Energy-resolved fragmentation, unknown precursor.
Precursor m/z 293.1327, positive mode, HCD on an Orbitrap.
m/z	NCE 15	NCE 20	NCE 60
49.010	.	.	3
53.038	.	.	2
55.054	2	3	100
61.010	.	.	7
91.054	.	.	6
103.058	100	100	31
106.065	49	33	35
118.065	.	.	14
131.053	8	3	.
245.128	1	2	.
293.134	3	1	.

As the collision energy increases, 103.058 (C5H11S+) gives way to 55.054 (C4H7+) as the dominant ion.
adduct: [M+H]+
fragments: 118.065 C8H8N+; 106.065 C7H8N+; 103.058 C5H11S+; 55.054 C4H7+
formula: C15H20N2O2S
smiles: CSCC(C)(C)C(=O)N1CC(=O)Nc2ccccc2C1
